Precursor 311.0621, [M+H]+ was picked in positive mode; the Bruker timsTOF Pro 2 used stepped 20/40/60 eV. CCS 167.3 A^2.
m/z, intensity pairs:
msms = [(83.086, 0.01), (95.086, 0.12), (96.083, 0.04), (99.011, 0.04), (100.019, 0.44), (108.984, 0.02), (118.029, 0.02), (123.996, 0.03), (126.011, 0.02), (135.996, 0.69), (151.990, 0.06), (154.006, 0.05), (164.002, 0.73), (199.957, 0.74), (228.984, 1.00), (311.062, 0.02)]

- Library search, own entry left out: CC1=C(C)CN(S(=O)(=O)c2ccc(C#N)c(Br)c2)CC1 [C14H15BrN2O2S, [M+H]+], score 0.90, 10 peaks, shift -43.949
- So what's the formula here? C14H15ClN2O2S
- Main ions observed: 228.984 C8H6ClN2O2S+, 199.957 C7H3ClNO2S+, 135.996 C7H3ClN+, 100.019 C7H2N+, 99.011 C7HN+, 95.086 C7H11+
- Loss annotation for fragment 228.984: C6H10
- Contained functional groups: nitrile; sulfonamide; benzene ring; aryl chloride
- Can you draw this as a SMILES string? CC1=C(C)CN(S(=O)(=O)c2ccc(C#N)cc2Cl)CC1
